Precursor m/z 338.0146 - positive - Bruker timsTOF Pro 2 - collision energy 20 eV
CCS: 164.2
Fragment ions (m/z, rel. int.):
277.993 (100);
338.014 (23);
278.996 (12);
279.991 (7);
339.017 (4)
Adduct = [M+H]+
Formula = C13H12BrN3O3
Name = methyl 2-({3-[(5-bromopyrimidin-2-yl)oxy]phenyl}amino)acetate
Smiles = COC(=O)CNc1cccc(Oc2ncc(Br)cn2)c1
